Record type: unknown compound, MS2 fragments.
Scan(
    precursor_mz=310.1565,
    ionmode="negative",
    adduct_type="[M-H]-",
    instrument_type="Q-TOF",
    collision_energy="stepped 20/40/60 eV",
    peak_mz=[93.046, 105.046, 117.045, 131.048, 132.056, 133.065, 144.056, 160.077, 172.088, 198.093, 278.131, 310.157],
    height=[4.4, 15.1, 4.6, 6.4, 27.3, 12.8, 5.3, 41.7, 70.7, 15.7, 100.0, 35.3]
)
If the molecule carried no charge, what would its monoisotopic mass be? 311.1634
The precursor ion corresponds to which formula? C18H20N3O2-
Assign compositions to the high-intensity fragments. 278.131 C17H16N3O-, 172.088 C10H10N3-, 160.077 C10H10NO-
Assign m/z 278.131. C17H16N3O-
What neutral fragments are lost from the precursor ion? CH4O (methanol) to 278.131
Top-ranked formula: C18H21N3O2
Ring/double-bond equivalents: 10
Groups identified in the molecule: methoxy, tertiary amine, benzene ring, pyrrolidine, imidazole
Enter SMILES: COC1CC(c2ncc[nH]2)N(CC2=Cc3ccccc3OC2)C1
What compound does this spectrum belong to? 2-[(2S,4R)-1-[(2H-chromen-3-yl)methyl]-4-methoxypyrrolidin-2-yl]-1H-imidazole
